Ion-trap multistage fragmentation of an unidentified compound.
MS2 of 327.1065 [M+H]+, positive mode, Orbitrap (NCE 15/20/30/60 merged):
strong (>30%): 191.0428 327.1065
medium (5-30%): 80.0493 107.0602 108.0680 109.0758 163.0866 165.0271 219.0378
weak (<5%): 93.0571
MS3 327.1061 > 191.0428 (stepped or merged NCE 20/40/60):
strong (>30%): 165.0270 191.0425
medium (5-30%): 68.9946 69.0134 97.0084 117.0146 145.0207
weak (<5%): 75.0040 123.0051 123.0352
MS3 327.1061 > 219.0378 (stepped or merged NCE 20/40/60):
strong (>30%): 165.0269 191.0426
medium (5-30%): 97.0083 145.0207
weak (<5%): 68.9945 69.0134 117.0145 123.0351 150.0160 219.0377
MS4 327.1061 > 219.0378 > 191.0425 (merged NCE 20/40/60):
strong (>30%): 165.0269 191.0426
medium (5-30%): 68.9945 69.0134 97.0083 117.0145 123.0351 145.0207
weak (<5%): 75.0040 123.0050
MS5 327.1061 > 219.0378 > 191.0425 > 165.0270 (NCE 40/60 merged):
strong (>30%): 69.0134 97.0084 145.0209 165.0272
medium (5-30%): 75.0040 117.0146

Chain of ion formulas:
C14H14F3N4O2+ -(C7H8N2O)-> C7H6F3N2O+
C14H14F3N4O2+ -(C6H8N2)-> C8H6F3N2O2+ -(CO)-> C7H6F3N2O+ -(C2H2)-> C5H4F3N2O+
1. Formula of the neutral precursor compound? C14H13F3N4O2
2. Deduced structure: CC(C(=O)NCc1ccncc1)n1nc(C(F)(F)F)ccc1=O
